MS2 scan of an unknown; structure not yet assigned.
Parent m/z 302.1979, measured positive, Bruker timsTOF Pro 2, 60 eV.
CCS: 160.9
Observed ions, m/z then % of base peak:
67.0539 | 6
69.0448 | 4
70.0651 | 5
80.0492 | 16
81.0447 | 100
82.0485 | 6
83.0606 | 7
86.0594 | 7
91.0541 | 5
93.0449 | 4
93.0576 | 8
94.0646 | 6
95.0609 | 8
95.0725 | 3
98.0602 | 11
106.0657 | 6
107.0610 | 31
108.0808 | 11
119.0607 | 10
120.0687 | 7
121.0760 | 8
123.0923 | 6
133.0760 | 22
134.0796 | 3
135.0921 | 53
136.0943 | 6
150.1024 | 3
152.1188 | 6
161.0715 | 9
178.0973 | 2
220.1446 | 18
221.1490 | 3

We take [M+H]+, so the intact neutral weighs 302.1979 - 1.0073 = 301.1906 Da.
At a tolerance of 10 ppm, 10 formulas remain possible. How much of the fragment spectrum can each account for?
C16H23N5O +1.2 ppm, 96%
C13H24FN5O2 -2.6 ppm, 81%
C14H28N3O2P -4.3 ppm, 80%
Assigned: C16H23N5O; ppm error +1.2; rings + double bonds 8.
With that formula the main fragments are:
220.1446 C12H18N3O+, loss of C4H6N2
135.0921 C8H11N2+, loss of C8H13N3O
133.0760 C8H9N2+, loss of C8H15N3O
107.0610 C6H7N2+, loss of C10H17N3O
81.0447 C4H5N2+, loss of C12H19N3O
Likely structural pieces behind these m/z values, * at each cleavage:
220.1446 *CCCC(=O)N1CCCC(c2ccn[nH]2)C1
135.0921 *CCCC(C*)c1ccn[nH]1
133.0760 *CCCC(C*)c1ccn[nH]1
107.0610 *CCn1ccnc1C
The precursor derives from 4-(2-methyl-1H-imidazol-1-yl)-1-[3-(1H-pyrazol-5-yl)piperidin-1-yl]butan-1-one (C16H23N5O), SMILES C1C(c2ccn[nH]2)CCCN1C(=O)CCCn1ccnc1C.
